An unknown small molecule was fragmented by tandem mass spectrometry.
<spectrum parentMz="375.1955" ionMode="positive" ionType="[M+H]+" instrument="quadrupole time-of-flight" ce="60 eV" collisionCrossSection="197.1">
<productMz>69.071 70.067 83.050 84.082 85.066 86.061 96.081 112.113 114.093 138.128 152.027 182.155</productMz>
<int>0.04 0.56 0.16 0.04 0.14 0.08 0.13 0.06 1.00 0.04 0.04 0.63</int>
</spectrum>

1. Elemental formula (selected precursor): C20H28ClN4O+
2. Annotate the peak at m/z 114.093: C6H12NO+
3. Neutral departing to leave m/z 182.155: C9H8ClN3
4. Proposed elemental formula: C20H27ClN4O
5. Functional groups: tertiary amine, benzene ring, aryl chloride
6. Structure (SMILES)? Cn1c(CN(CC2CCCO2)C2CCCC2)nnc1-c1ccc(Cl)cc1
7. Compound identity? N-{[5-(4-chlorophenyl)-4-methyl-4H-1,2,4-triazol-3-yl]methyl}-N-[(oxolan-2-yl)methyl]cyclopentanamine
